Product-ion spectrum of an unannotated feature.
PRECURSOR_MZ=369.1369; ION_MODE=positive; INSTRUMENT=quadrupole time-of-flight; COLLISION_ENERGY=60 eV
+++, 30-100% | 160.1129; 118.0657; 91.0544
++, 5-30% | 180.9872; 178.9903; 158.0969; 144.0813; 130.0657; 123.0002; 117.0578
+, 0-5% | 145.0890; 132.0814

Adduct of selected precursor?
[M+H]+
Neutral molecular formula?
C21H21ClN2O2
Structure, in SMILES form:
c1cccc(N2CCCC2)c1CN(C)C(=O)c1cc2cc(Cl)ccc2o1
